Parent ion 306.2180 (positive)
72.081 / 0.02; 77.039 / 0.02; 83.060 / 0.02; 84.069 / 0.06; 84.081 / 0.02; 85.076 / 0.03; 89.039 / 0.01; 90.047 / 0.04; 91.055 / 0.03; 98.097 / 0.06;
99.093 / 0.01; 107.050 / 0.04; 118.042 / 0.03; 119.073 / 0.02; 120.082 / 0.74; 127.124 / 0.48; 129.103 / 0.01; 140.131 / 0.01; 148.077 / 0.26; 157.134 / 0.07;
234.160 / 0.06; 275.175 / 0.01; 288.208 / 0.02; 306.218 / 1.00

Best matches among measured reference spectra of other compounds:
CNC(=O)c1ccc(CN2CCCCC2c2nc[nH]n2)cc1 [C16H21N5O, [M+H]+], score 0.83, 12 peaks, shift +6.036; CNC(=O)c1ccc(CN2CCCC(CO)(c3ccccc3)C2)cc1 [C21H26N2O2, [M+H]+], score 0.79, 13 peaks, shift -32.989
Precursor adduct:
[M+H]+
Proposed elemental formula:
C17H27N3O2
Annotated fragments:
234.160 C13H20N3O+; 157.134 C8H17N2O+; 148.077 C9H10NO+; 127.124 C7H15N2+; 120.082 C8H10N+
Product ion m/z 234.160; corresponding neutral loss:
C4H8O
Can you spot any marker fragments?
91.055 = benzyl/tropylium
Q: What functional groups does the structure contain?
amide; alcohol; tertiary amine; benzene ring; piperazine
2D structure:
CCC(CO)N1CCN(Cc2ccc(C(=O)NC)cc2)CC1
Molecule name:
4-{[4-(1-hydroxybutan-2-yl)piperazin-1-yl]methyl}-N-methylbenzamide
MS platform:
Bruker timsTOF Pro 2
CE:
20/40/60 eV combined
CCS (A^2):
182.7
